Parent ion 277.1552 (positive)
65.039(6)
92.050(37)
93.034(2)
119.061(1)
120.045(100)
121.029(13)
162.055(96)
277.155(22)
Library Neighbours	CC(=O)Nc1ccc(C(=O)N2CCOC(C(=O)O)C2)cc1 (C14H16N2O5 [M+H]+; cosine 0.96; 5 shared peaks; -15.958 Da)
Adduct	[M+H]+
Neutral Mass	276.1474
Formula	C15H20N2O3
Precursor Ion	C15H21N2O3+
Fragments	162.055 C9H8NO2+, 120.045 C7H6NO+, 92.050 C6H6N+, 65.039 C5H5+
Smiles	CC(=O)Nc1ccc(C(=O)N2C(C)COCC2C)cc1
Instrument	Bruker timsTOF Pro 2
Collision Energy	stepped 20/40/60 eV
Ccs	167.0
